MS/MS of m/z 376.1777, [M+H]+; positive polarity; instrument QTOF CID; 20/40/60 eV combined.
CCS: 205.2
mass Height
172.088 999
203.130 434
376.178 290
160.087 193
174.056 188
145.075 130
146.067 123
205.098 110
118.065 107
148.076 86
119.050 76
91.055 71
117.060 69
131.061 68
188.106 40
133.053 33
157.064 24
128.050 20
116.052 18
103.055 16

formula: C21H21N5O2
smiles: COc1ccc2cc(C(=O)N(C)C(C)c3ccc(-n4cncn4)cc3)[nH]c2c1
